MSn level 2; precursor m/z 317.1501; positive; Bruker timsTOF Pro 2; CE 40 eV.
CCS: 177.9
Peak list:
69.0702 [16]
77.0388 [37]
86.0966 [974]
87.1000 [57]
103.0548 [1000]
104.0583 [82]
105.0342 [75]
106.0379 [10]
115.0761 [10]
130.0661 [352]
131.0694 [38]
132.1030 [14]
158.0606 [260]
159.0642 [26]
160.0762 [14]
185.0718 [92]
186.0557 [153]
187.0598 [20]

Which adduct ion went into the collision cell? [M+H]+
Chemical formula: C17H20N2O4
Give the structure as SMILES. CCCC(C)(NC(=O)Cc1coc(-c2ccccc2)n1)C(=O)O
Exam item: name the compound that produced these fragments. 2-methyl-2-[2-(2-phenyl-1,3-oxazol-4-yl)acetamido]pentanoic acid
